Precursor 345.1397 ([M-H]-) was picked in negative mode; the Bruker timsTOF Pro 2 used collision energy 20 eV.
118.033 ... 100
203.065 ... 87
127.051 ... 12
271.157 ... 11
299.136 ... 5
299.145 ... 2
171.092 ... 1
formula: C17H22N4O2S
smiles: CCNC(=O)CNC(=O)CSc1nccn1-c1ccc(C)cc1C
